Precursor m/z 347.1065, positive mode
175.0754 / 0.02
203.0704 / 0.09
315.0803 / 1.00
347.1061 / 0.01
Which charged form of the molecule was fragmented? [M+H]+
From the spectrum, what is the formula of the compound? C17H18N2O4S
Report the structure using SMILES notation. CCCc1cc(=O)oc2cc(Oc3nc(C(C)OC)ns3)ccc12
Instrument: Bruker timsTOF Pro 2
CE: 20 eV
CCS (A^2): 188.1
